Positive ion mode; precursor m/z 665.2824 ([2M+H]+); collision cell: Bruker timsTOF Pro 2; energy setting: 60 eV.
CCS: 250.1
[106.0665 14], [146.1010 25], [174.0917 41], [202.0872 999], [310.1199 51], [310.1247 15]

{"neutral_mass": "332.1372", "formula": "C17H20N2O5", "smiles": "O=C(O)C1COCCN1C(=O)c1ccc(CN2CCCC2=O)cc1"}
